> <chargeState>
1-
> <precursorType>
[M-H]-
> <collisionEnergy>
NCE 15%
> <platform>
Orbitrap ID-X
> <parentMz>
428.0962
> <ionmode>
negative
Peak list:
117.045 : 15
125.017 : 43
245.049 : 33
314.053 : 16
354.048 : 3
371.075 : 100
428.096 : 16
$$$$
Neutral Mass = 429.1042
Formula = C18H19N7O2S2
Precursor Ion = C18H18N7O2S2-
Smiles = CNC(=O)NC(=O)CSc1nnc(CSc2ccc(C)nn2)n1-c1ccccc1
